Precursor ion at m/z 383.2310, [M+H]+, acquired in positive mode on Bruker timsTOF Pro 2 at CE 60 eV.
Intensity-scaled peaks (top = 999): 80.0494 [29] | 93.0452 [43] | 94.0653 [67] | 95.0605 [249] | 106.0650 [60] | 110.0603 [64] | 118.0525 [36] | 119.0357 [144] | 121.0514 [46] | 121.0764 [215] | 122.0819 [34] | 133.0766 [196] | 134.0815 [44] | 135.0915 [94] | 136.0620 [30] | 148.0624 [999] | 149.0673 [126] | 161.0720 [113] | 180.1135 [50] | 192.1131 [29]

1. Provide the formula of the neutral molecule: C19H26N8O
2. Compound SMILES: CN1C(=O)CC(CNc2ncnc3c2cnn3C(C)(C)C)C1c1cnn(C)c1
